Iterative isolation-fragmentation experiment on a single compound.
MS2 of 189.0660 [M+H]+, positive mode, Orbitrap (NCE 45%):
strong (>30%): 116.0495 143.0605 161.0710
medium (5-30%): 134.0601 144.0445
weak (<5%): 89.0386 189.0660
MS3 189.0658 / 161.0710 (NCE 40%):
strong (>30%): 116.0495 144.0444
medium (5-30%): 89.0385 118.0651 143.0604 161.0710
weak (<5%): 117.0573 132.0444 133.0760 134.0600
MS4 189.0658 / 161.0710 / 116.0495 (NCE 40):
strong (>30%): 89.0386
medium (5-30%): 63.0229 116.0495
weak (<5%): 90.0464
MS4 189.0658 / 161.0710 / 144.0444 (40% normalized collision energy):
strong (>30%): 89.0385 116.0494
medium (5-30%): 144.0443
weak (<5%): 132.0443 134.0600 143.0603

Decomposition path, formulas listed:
C10H9N2O2+, minus CO gives C9H9N2O+, minus CH3NO gives C8H6N+
C10H9N2O2+, minus CO gives C9H9N2O+, minus H3N gives C9H6NO+
Elemental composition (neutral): C10H8N2O2. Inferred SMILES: Nc1c(C(=O)O)ncc2ccccc12.
